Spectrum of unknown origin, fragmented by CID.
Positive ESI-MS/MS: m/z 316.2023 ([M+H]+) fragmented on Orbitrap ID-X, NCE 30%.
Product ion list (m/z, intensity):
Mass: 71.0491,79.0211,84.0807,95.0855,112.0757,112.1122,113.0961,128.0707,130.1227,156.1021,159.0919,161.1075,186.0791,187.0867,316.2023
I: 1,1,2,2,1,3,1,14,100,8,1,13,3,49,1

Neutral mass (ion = [M+H]+): 316.2023 - 1.0073 = 315.1950 Da.
Formula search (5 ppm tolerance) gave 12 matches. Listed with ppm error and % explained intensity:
C9H27FN7O2P +0.7 ppm, 85%
C18H25N3O2 +1.1 ppm, 100%
C8H23F2N9O2 +2.4 ppm, 85%
C15H26FN3O3 -2.5 ppm, 66%
C16H30NO3P -4.1 ppm, 66%
On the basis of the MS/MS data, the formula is C18H25N3O2 (+1.1 ppm; 8 rings and double bonds).
Subformula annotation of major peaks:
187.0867 C11H11N2O+, loss of C7H15NO
186.0791 C11H10N2O+, loss of C7H16NO
161.1075 C10H13N2+, loss of C8H13NO2
156.1021 C8H14NO2+, loss of C10H12N2
130.1227 C7H16NO+, loss of C11H10N2O
128.0707 C6H10NO2+, loss of C12H16N2
Rough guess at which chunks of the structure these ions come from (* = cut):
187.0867 *C(=O)Nc1cn(CC)c2ccccc12
186.0791 *C(=O)Nc1cn(CC)c2ccccc12
161.1075 *Nc1cn(CC)c2ccccc12
156.1021 *C(=O)N1CCCCC1CCO
Taken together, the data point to O=C(Nc1cn(CC)c2ccccc12)N1CCCCC1CCO (C18H25N3O2).
